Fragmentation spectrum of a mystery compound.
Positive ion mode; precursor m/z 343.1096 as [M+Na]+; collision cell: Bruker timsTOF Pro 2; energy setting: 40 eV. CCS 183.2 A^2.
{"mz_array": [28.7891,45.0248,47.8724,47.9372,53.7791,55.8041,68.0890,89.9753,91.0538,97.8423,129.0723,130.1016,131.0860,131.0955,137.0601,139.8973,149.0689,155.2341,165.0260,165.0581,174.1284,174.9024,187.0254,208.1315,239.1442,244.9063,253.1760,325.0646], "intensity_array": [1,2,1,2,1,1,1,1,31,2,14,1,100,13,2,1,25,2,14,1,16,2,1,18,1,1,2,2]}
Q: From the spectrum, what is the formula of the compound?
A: C16H20N2O3S
Q: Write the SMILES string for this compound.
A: CCCc1nc(CS(=O)(=O)C2CCCc3ccccc32)no1
Q: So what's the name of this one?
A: 5-propyl-3-[(1,2,3,4-tetrahydronaphthalene-1-sulfonyl)methyl]-1,2,4-oxadiazole
